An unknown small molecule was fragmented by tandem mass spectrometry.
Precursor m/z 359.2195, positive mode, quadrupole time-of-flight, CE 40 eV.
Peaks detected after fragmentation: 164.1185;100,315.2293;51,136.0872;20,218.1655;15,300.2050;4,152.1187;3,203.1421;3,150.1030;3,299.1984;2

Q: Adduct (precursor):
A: [M+H]+
Q: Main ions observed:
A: 315.2293 C17H27N6+, 164.1185 C9H14N3+, 136.0872 C7H10N3+
Q: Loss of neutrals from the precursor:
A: CO2 (carbon dioxide) to 315.2293
Q: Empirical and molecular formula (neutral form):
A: C18H26N6O2
Q: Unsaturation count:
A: 9
Q: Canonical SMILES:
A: CCn1cnnc1C1CCCN(c2cc(C(C)(C)C)nc(C(=O)O)n2)C1
